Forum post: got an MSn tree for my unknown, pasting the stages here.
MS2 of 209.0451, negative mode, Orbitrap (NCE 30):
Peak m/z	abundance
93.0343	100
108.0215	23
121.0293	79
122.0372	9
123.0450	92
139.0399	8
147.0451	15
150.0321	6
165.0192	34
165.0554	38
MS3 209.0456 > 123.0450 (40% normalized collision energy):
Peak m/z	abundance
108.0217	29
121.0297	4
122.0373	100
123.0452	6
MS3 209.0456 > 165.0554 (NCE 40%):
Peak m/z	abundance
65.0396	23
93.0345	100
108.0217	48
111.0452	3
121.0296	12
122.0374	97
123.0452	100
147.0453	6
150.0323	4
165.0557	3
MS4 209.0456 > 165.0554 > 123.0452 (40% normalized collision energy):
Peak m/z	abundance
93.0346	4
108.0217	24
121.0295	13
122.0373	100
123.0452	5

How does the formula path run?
C10H9O5- -(C3H2O3)-> C7H7O2-
C10H9O5- -(CO2)-> C9H9O3- -(C2H2O)-> C7H7O2-
ADDUCT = [M-H]-
FORMULA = C10H10O5
CLASS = Benzene and substituted derivatives / Benzoic acids and derivatives
NP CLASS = Shikimates and Phenylpropanoids > Coumarins > Isocoumarins
SMILES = CC1OC(=O)c2c(O)ccc(O)c2C1O
